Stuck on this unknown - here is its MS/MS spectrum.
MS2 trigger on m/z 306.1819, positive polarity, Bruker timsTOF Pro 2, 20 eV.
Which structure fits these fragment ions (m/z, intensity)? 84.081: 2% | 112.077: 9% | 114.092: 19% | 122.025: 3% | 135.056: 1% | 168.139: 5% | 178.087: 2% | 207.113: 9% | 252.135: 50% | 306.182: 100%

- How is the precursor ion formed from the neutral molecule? [M+H]+
- Exact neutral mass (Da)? 305.1739
- Which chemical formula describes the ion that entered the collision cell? C16H24N3O3+
- Base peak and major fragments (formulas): 252.135 C12H18N3O3+; 207.113 C11H15N2O2+; 168.139 C10H18NO+; 114.092 C6H12NO+; 112.077 C6H10NO+
- Which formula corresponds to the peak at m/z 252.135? C12H18N3O3+
- The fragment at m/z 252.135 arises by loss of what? C4H6
- Anyone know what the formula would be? C16H23N3O3
- From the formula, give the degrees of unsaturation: 7
- List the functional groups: amide, phenol, tertiary amine, pyridine, morpholine
- What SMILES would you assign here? CN1CCOC(CN(CC2CC2)C(=O)c2cncc(O)c2)C1
- Structure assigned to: N-(cyclopropylmethyl)-5-hydroxy-N-[(4-methylmorpholin-2-yl)methyl]pyridine-3-carboxamide
